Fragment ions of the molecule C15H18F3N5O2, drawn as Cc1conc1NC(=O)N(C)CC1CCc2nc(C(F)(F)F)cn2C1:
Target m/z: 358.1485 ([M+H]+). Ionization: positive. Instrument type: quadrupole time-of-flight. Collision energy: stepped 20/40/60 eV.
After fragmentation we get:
| m/z | intensité | attribution |
| :--- | :--- | :--- |
| 125.0352 | 7 | C5H5N2O2+ |
| 151.0670 | 7 | C8H8FN2+ |
| 163.0570 | 5 |  |
| 171.0731 | 3 | C8H9F2N2+ |
| 174.1029 | 3 | C10H12N3+ |
| 183.0733 | 8 | C9H9F2N2+ |
| 189.0641 | 4 | C8H8F3N2+ |
| 194.1092 | 9 | C10H13FN3+ |
| 201.0641 | 5 | C9H8F3N2+ |
| 203.0798 | 8 | C9H10F3N2+ |
| 214.1156 | 10 |  |
| 234.1220 | 100 | C10H15F3N3+ |
| 338.1427 | 7 | C15H18F2N5O2+ |
| 358.1496 | 64 | C15H19F3N5O2+ |
CCS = 169.8
